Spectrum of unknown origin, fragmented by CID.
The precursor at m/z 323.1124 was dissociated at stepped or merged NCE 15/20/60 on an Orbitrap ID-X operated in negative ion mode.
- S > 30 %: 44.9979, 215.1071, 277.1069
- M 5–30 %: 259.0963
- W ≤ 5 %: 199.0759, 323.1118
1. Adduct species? [M+HCOO]-
2. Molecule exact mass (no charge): 278.1154
3. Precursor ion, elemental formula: C16H19O7-
4. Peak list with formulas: 277.1069 C15H17O5-, 215.1071 C14H15O2-, 44.9979 CHO2-
5. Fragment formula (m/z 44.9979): CHO2-
6. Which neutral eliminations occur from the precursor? CH2O2 (formic acid from the adduct) to 277.1069
7. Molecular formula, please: C15H18O5
8. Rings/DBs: 7
9. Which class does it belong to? Gamma butyrolactones
10. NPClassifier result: Terpenoids > Sesquiterpenoids
11. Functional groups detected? lactone, ketone, alcohol
12. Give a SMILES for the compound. CC1=C2C(=O)C=C(CO)C2C2OC(=O)C(C)C2C(O)C1
13. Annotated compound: 11beta,13-Dihydrolactucin
14. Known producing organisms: Cichorium intybus, Cichorium endivia, Lactuca sativa, Cichorium pumilum and 10 more
